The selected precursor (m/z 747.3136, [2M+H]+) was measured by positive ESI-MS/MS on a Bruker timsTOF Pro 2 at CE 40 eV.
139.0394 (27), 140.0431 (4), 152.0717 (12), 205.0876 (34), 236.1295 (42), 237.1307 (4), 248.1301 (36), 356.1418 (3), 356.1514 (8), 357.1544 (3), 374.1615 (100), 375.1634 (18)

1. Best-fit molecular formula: C20H23NO6
2. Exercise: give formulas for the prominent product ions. 374.1615 C20H24NO6+, 248.1301 C14H18NO3+, 236.1295 C13H18NO3+
3. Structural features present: carboxylic acid, amide, benzene ring, furan
4. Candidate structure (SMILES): Cc1oc(CN(C)C(=O)CCc2ccc3c(c2)OCCCO3)cc1C(=O)O
5. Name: 5-{[3-(3,4-dihydro-2H-1,5-benzodioxepin-7-yl)-N-methylpropanamido]methyl}-2-methylfuran-3-carboxylic acid
